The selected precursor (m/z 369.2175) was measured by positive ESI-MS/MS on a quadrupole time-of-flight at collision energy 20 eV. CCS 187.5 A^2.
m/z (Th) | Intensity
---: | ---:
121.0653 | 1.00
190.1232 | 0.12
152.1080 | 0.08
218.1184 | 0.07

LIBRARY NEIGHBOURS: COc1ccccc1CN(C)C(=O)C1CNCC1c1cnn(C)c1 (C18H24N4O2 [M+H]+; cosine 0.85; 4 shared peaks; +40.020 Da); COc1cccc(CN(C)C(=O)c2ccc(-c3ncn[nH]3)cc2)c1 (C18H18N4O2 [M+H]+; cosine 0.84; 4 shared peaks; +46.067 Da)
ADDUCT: [M+H]+
CANDIDATE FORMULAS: C22H28N2O3 (+0.6 ppm), C17H31F3N2OS (-1.9 ppm), C19H29F5O (-9.9 ppm); 46 CHNOPSFCl formulas within 10 ppm
FORMULA: C22H28N2O3
FRAGMENTS: 190.1232 C12H16NO+; 152.1080 C9H14NO+; 121.0653 C8H9O+
SMILES: COc1ccc(CN(C)C(=O)C(NC(=O)c2cccc(C)c2)C(C)C)cc1
